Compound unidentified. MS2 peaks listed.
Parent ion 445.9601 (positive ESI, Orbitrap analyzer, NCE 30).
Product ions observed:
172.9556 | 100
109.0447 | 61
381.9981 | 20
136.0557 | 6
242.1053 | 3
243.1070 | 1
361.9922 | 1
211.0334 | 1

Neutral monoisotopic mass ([M+H]+): 445.9601 - 1.0073 = 444.9528 Da
Of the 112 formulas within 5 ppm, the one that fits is C16H10Cl2FN3O3S2 (+0.8 ppm, RDBE 12).
Here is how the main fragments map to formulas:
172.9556 C7H3Cl2O+, loss of C9H8FN3O2S2
109.0447 C7H6F+, loss of C9H5Cl2N3O3S2; fluorobenzyl
Substructures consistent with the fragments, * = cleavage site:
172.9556 *C(=O)c1ccc(Cl)cc1Cl
109.0447 *Cc1ccccc1F
All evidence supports C16H10Cl2FN3O3S2 with the connectivity O=C(Nc1nnc(S(=O)(=O)Cc2ccccc2F)s1)c1ccc(Cl)cc1Cl.
